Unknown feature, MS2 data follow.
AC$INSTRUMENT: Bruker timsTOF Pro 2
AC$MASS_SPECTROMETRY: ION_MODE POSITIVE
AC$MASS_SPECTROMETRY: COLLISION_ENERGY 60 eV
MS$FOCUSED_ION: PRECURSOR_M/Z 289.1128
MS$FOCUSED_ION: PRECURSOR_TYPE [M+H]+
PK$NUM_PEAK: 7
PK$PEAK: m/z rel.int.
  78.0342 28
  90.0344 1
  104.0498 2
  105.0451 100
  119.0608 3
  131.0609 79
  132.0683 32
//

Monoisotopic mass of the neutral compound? 288.1045
Propose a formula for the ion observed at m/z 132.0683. C8H8N2+
Precursor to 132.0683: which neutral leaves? C6H9N2OS
Which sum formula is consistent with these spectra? C14H16N4OS
Please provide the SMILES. CC(C)(C)c1nnc(SCc2cn3ccccc3n2)o1
